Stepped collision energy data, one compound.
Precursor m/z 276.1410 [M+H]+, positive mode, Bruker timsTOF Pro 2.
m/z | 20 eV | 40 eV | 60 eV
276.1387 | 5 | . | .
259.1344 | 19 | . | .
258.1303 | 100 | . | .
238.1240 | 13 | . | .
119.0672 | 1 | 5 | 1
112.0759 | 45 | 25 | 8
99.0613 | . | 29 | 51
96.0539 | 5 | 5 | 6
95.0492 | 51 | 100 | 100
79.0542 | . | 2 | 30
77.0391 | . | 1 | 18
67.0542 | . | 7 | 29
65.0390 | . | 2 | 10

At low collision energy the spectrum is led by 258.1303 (C13H18F2NO2+); at high energy, 95.0492 (C6H7O+) takes over.
- Write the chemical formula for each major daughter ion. 258.1303 C13H18F2NO2+; 238.1240 C13H17FNO2+; 112.0759 C6H10NO+; 99.0613 C6H8F+; 95.0492 C6H7O+; 79.0542 C6H7+; 77.0391 C6H5+; 67.0542 C5H7+
- Formula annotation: C13H19F2NO3
- Substance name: rac-(1R,2S)-2-(4,4-difluorocyclohexaneamido)cyclopentane-1-carboxylic acid
- Write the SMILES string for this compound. C1CC(F)(F)CCC1C(=O)NC1CCCC1C(=O)O
